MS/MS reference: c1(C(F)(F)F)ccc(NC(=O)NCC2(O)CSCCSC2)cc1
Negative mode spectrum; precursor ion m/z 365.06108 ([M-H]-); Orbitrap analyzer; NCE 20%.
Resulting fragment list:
strong (> 30 %)	204.01456
medium (5–30 %)	41.99799 [CNO-] / 160.03702
